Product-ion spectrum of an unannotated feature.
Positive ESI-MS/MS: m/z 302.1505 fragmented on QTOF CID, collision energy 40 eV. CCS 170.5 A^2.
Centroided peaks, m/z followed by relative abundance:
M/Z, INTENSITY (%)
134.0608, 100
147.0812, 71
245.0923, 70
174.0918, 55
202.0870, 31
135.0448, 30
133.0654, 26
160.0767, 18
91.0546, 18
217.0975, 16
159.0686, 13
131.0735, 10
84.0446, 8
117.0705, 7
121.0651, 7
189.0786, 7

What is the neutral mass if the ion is [M+H]+? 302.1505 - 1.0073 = 301.1432 Da.
Candidate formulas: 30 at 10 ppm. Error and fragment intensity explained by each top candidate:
C16H19N3O3 +1.9 ppm, 100%
C10H20N7O2P +5.4 ppm, 99%
C9H16FN9O2 +7.1 ppm, 100%
Parsimony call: C16H19N3O3 (+1.9 ppm, RDBE 9) beats C9H16FN9O2, which covers the fragments equally but needs more heteroatom kinds.
Fragment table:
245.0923 C13H13N2O3+, loss of C3H7N
217.0975 C12H13N2O2+, loss of C4H7NO
202.0870 C12H12NO2+, loss of C4H8N2O
174.0918 C11H12NO+, loss of C5H8N2O2
160.0767 C10H10NO+, loss of C6H10N2O2
159.0686 C10H9NO+, loss of C6H11N2O2
134.0608 C8H8NO+, loss of C8H12N2O2
131.0735 C9H9N+, loss of C7H11N2O3
91.0546 C7H7+, loss of C9H13N3O3
Cleavage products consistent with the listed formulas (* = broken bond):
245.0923 *C(=O)NCCc1coc(-c2ccc(OC)cc2)n1
217.0975 *NCCc1coc(-c2ccc(OC)cc2)n1
202.0870 *CCc1coc(-c2ccc(OC)cc2)n1
174.0918 *CCc1coc(-c2ccc(*)cc2)n1
Result: N-{2-[2-(4-methoxyphenyl)-1,3-oxazol-4-yl]ethyl}azetidine-1-carboxamide | C16H19N3O3 | COc1ccc(-c2nc(CCNC(=O)N3CCC3)co2)cc1
